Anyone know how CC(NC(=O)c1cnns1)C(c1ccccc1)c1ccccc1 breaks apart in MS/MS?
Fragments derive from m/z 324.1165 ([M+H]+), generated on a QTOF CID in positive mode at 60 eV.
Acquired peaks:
strong: 87.0013 [C2H3N2S+] | medium: 91.0543 [C7H7+] 115.0549 [C9H7+] | weak: 117.0701 [C9H9+]
Ion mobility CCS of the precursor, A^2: 180.7
